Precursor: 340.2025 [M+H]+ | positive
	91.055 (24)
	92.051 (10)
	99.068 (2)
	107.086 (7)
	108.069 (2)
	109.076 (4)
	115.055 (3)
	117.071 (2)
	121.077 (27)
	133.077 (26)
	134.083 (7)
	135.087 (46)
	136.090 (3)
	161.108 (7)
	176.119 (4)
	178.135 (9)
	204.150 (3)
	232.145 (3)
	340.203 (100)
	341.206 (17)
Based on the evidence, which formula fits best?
C20H25N3O2
Interpreted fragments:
178.135 C10H16N3+, 133.077 C8H9N2+, 121.077 C7H9N2+, 92.051 C6H6N+, 91.055 C7H7+
Write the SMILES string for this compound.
Cc1cccc(OC(C)C(=O)N2CCN(c3cccc(C)n3)CC2)c1
Name:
2-(3-methylphenoxy)-1-[4-(6-methylpyridin-2-yl)piperazin-1-yl]propan-1-one
Instrument:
Bruker timsTOF Pro 2
Which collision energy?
20/40/60 eV combined
CCS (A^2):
177.1
